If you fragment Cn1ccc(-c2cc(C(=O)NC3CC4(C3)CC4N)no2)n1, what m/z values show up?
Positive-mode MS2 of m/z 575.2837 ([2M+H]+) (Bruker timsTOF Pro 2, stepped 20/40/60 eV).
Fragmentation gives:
96.0811/10 C6H10N+
109.0401/9 C5H5N2O+
176.0472/7 C8H6N3O2+
215.0937/21 C11H11N4O+
233.1041/9 C11H13N4O2+
241.1089/13 C13H13N4O+
259.1192/17 C13H15N4O2+
288.1462/100 C14H18N5O2+
Collision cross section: 246.0
